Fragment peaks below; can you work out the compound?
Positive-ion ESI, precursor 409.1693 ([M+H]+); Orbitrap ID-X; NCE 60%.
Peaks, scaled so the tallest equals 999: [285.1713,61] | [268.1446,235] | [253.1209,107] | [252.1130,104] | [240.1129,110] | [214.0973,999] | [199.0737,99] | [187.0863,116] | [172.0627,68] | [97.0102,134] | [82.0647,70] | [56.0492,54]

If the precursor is [M+H]+, then M = 409.1693 - 1.0073 = 408.1620 Da.
We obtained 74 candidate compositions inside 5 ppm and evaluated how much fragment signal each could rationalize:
C22H24N4O2S +0.1 ppm, 100%
C17H25ClN8S +2.2 ppm, 100%
C16H30Cl2N6S -2.3 ppm, 100%
In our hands C22H24N4O2S and C17H25ClN8S covered the product ions equally; we went with C22H24N4O2S (+0.1 ppm, RDBE 13).
Major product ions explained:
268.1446 C16H18N3O+, loss of C6H7NOS
252.1130 C15H14N3O+, loss of C7H11NOS
240.1129 C14H14N3O+, loss of C8H11NOS
214.0973 C12H12N3O+, loss of C10H13NOS
199.0737 C11H9N3O+, loss of C11H16NOS
187.0863 C11H11N2O+, loss of C11H14N2OS
172.0627 C10H8N2O+, loss of C12H17N2OS
97.0102 C5H5S+, loss of C17H20N4O2
82.0647 C5H8N+, loss of C17H17N3O2S
Matched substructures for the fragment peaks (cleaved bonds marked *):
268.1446 *C1CCN(c2ccc(-c3ccccc3OC)nn2)CC1
252.1130 *Oc1ccccc1-c1ccc(N2CCC(*)CC2)nn1
199.0737 *N(*)c1ccc(-c2ccccc2OC)nn1
187.0863 *c1ccc(-c2ccccc2OC)nn1
The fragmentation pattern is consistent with COc1ccccc1-c1ccc(N2CCC(NC(=O)Cc3ccsc3)CC2)nn1, formula C22H24N4O2S.
